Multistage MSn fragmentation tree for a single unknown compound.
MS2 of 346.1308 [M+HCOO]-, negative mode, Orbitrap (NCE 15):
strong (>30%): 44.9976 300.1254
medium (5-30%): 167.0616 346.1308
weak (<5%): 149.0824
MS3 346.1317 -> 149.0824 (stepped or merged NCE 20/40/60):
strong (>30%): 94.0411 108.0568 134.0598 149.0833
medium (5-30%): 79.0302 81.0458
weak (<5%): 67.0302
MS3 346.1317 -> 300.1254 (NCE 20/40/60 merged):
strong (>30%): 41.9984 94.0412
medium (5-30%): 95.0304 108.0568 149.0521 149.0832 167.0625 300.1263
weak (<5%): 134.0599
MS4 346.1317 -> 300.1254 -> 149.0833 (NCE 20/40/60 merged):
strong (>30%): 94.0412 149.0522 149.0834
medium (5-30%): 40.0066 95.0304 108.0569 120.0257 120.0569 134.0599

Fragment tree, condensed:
C16H17FN5O3- -(C9H8FNO3)-> C7H9N4-
C16H17FN5O3- -(CH2O2)-> C15H15FN5O- -(C8H6FNO)-> C7H9N4-
formula	C15H16FN5O
smiles	O=C(NCc1ccc(F)cc1)NC1CN(c2cnccn2)C1
